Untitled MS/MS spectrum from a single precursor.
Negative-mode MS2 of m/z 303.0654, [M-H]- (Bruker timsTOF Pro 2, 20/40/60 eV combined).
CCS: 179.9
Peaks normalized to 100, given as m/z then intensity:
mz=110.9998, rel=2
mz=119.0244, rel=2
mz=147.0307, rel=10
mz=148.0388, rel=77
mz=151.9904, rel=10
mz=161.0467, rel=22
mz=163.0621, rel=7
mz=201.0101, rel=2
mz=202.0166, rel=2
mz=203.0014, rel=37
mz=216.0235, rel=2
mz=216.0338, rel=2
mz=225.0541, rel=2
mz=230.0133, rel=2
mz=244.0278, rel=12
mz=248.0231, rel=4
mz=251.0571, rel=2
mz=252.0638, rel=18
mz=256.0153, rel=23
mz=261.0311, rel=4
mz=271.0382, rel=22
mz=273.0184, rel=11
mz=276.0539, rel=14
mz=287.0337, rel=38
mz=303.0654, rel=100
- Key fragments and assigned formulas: 287.0337 C13H8ClN4O2-; 271.0382 C13H8ClN4O-; 161.0467 C7H5N4O-
- m/z 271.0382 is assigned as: C13H8ClN4O-
- Which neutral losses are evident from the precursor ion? CH4O (methanol) to 271.0382
- What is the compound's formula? C14H13ClN4O2
- Canonical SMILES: COc1ccc(Cl)cc1CNc1ncnc2onc(C)c12
